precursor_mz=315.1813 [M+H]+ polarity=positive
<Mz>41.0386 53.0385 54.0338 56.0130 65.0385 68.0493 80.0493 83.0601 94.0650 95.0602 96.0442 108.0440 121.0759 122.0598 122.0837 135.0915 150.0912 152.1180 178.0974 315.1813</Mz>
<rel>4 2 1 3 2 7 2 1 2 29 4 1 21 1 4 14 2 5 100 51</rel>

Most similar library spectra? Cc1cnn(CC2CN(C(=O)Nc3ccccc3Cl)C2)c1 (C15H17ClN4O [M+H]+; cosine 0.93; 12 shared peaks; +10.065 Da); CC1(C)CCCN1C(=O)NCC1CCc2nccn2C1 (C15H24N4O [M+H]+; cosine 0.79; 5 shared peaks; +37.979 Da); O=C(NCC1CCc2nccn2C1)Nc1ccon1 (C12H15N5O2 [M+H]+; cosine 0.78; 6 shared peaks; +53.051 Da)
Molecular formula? C17H22N4O2
What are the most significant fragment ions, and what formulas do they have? 178.0974 C9H12N3O+, 135.0915 C8H11N2+, 121.0759 C7H9N2+, 95.0602 C5H7N2+, 68.0493 C4H6N+
In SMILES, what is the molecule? C1(Cn2cc(C)cn2)CN(C(=O)Nc2ccc(OCC)cc2)C1
MS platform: Orbitrap ID-X, MSn scans merged into one pseudo-MS2
Collision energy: merged NCE 20/40/45/60
